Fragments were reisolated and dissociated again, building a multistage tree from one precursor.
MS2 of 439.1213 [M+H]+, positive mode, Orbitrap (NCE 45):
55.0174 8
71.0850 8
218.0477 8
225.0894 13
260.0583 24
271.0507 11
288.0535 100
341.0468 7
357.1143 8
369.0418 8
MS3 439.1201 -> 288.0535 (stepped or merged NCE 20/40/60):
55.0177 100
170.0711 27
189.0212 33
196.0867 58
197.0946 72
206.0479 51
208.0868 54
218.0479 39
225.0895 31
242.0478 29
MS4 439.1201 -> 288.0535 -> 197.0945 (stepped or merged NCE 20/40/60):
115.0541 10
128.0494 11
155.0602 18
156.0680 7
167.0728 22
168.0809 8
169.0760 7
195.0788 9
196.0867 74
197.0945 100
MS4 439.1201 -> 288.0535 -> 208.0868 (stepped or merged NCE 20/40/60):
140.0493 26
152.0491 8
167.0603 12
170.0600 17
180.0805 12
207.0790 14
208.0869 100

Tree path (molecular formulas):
C19H24ClN4O4S+ -(C5H13NO2S)-> C14H11ClN3O2+ -(CHClO2)-> C13H10N3+
Q: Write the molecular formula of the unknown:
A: C19H23ClN4O4S
Q: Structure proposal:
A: Cc1nn2c(c1-c1ccc(Cl)c(S(=O)(=O)NCCC(C)C)c1)NC(=O)CCC2=O
